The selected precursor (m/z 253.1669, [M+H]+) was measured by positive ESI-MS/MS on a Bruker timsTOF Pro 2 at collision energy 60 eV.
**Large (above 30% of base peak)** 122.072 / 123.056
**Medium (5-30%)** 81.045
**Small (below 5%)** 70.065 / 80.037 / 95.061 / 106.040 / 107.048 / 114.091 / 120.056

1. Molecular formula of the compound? C12H20N4O2
2. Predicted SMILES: Cc1cc(C(=O)NCCN2CCOCC2)nn1C
3. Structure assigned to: 1,5-dimethyl-N-[2-(morpholin-4-yl)ethyl]-1H-pyrazole-3-carboxamide
